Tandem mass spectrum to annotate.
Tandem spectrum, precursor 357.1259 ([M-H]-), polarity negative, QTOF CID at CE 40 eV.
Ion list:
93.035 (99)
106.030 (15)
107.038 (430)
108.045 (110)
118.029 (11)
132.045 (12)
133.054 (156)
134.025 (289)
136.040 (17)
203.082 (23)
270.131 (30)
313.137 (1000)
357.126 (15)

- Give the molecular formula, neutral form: C19H19FN2O4
- Connectivity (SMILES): O=C(O)c1cc(NC(=O)C2CCCN2Cc2ccc(F)cc2)ccc1O
